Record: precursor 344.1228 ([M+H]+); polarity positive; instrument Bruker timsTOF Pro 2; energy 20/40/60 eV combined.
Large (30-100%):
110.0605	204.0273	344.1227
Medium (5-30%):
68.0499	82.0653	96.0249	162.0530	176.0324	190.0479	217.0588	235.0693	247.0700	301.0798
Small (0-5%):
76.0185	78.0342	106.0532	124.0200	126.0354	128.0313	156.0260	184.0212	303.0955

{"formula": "C15H16F3N3O3", "smiles": "Cc1noc(C)c1CN(C)C(=O)c1cccnc1OCC(F)(F)F"}
